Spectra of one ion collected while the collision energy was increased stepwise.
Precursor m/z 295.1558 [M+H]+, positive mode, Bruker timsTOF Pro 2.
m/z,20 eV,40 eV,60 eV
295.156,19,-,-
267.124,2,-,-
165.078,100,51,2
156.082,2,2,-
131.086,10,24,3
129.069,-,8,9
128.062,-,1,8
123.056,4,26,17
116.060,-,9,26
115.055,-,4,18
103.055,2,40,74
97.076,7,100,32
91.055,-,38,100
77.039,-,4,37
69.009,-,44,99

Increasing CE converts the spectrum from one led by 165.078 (C7H9N4O+) to one led by 91.055 (C7H7+).
Q: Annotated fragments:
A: 165.078 C7H9N4O+, 131.086 C10H11+, 123.056 C6H7N2O+, 115.055 C9H7+, 103.055 C8H7+, 97.076 C5H9N2+, 91.055 C7H7+, 77.039 C6H5+
Q: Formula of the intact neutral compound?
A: C17H18N4O
Q: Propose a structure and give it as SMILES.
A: Cc1cnn(C)c1-c1nc(C2(c3ccccc3)CCC2)no1
